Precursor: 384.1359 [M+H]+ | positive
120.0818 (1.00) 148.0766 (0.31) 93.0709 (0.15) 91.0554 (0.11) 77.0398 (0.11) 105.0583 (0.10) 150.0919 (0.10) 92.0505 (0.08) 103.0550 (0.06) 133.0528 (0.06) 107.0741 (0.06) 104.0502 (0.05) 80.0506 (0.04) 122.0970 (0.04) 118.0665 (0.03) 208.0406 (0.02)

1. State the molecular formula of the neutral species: C18H20F3N3OS
2. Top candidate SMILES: CCc1ccc(C(=O)N2CCCC(c3nc(C(F)(F)F)cs3)C2)c(C)n1
3. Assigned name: 6-ethyl-2-methyl-3-{3-[4-(trifluoromethyl)-1,3-thiazol-2-yl]piperidine-1-carbonyl}pyridine
4. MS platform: Bruker timsTOF Pro 2
5. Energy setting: 60 eV
6. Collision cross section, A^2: 179.5
